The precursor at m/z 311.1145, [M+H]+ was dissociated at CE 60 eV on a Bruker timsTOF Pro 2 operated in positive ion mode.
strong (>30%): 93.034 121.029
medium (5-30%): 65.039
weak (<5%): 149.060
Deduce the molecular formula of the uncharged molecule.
C16H14N4O3
Which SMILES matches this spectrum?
CCOc1ccc(C(=O)Oc2ccc(-n3cnnn3)cc2)cc1
Name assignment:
4-(1H-1,2,3,4-tetrazol-1-yl)phenyl 4-ethoxybenzoate
